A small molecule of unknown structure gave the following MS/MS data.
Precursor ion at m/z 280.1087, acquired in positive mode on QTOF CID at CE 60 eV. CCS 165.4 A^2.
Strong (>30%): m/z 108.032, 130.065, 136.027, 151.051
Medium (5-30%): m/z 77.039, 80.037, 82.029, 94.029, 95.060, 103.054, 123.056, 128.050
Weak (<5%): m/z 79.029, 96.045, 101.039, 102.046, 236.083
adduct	[M+H]+
neutral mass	279.1008
precursor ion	C16H14N3O2+
fragments	151.051 C7H7N2O2+; 136.027 C6H4N2O2+; 130.065 C9H8N+
diagnostic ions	77.039 = phenyl
formula	C16H13N3O2
rdbe	12
groups	amide, methoxy, benzene ring, pyridine
smiles	COc1ccncc1NC(=O)c1ccc2ccccc2n1
